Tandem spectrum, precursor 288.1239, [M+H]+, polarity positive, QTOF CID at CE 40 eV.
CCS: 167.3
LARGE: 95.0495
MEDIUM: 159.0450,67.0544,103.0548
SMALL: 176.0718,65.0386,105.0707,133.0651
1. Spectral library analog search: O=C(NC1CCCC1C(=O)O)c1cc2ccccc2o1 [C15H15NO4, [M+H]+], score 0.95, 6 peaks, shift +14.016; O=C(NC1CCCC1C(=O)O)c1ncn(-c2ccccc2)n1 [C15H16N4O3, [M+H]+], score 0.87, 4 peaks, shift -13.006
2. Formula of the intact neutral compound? C16H17NO4
3. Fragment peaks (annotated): 176.0718 C10H10NO2+, 159.0450 C10H7O2+, 103.0548 C8H7+, 95.0495 C6H7O+, 67.0544 C5H7+
4. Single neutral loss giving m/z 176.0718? C6H8O2
5. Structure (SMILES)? Cc1ccc2oc(C(=O)NC3CCCC3C(=O)O)cc2c1
